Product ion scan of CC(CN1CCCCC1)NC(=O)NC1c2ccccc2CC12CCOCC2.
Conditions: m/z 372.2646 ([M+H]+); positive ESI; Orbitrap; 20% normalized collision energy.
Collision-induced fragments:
126.1274;27 C8H16N+
139.1225;103 C8H15N2+
143.1538;371 C8H19N2+
151.1227;32 C9H15N2+
169.1331;429 C9H17N2O+
179.0858;39
187.1114;43 C13H15O+
287.1752;75 C17H23N2O2+
372.2641;1000 C22H34N3O2+
